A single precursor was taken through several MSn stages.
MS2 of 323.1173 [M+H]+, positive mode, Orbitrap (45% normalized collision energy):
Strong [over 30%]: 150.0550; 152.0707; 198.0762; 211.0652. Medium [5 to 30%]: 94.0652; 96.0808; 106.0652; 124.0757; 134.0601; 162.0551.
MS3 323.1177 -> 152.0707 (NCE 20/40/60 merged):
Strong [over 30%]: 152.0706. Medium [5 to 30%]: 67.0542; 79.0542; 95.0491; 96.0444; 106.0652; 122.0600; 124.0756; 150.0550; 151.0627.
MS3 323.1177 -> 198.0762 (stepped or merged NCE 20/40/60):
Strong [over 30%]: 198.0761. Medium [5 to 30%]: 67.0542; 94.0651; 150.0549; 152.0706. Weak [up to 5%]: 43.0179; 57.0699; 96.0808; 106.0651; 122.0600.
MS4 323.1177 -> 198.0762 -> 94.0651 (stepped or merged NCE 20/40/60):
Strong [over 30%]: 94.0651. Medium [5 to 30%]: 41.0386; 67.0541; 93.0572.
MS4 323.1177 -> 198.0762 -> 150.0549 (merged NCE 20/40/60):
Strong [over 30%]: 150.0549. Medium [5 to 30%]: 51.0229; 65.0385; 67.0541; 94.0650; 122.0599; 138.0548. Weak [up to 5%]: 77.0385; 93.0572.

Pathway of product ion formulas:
C14H19N4O3S+ -(C6H9N3OS)-> C8H10NO2+
- What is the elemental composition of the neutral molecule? C14H18N4O3S
- Structural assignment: CCCc1nnc(NC(=O)c2coc(C3CCOCC3)n2)s1
